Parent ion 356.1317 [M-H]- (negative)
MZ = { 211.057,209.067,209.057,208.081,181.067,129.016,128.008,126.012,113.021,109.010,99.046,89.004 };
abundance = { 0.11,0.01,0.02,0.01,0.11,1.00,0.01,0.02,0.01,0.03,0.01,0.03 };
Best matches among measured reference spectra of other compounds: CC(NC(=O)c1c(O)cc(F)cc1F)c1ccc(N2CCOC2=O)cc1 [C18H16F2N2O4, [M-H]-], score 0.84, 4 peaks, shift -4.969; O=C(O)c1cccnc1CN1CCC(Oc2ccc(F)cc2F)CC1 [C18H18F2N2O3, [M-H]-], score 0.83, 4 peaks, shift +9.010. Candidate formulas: C17H21F2NO5 (+0.6 ppm), C15H23F4NO2S (+1.2 ppm), C17H25Cl2N3O (+4.2 ppm), C20H21ClFN3 (-5.1 ppm), C14H25F2NO5S (-8.9 ppm); 71 CHNOPSFCl formulas within 10 ppm. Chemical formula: C17H21F2NO5. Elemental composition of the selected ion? C17H20F2NO5-. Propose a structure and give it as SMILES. CC(C)C(Oc1ccc(F)cc1F)C(=O)N1CCOC(CC(=O)O)C1. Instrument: Bruker timsTOF Pro 2. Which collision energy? 40 eV. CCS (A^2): 180.1.
